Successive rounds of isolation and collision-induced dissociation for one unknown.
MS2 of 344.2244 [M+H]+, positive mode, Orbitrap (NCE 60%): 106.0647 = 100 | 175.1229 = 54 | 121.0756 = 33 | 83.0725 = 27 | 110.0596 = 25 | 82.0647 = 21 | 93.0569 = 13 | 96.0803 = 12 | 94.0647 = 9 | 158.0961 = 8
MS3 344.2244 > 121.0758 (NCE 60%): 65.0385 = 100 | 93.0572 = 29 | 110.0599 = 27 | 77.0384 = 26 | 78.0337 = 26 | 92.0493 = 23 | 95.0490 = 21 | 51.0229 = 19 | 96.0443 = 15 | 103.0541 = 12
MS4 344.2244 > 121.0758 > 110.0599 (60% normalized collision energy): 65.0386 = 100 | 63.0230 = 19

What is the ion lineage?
C19H27FN5+ -(C12H18FN3)-> C7H9N2+
Question: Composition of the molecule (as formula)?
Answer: C19H26FN5
Question: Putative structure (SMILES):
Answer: CC(C)c1ncnc(N(C)C2CCCN(Cc3ccccn3)C2)c1F
